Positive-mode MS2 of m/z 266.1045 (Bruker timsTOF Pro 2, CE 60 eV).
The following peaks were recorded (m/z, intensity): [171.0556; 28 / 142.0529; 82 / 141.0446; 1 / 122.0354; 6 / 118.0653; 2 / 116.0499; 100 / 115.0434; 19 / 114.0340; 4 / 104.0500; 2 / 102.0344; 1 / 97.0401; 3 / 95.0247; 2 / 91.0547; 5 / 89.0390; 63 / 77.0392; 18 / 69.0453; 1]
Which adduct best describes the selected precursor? [M+H]+
What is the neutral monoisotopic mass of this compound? 265.0964
Give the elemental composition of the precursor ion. C14H12N5O+
Assign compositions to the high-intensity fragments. 171.0556 C10H7N2O+; 142.0529 C9H6N2+; 122.0354 C5H4N3O+; 77.0392 C6H5+
Deduce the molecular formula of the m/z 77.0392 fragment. C6H5+
Suggest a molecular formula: C14H11N5O
IHD? 12
In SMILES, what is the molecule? c1ccc(-n2ccc(C(=O)Nc3cnccn3)n2)cc1
